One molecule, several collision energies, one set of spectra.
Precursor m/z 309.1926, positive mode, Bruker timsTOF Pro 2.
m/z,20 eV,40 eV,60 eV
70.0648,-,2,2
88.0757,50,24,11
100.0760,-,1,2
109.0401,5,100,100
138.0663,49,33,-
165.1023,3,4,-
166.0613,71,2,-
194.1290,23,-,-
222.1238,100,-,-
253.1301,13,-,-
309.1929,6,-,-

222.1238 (C11H16N3O2+) rules the low-energy spectrum, and 109.0401 (C5H5N2O+) rules the high-energy one.
Question: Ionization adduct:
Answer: [M+H]+
Question: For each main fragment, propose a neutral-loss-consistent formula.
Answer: 253.1301 C11H17N4O3+; 222.1238 C11H16N3O2+; 194.1290 C10H16N3O+; 166.0613 C7H8N3O2+; 138.0663 C6H8N3O+; 109.0401 C5H5N2O+; 88.0757 C4H10NO+
Question: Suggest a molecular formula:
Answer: C15H24N4O3
Question: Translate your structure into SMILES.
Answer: Cc1cc(C(=O)NCC(=O)N2CCOCC2)nn1C(C)(C)C
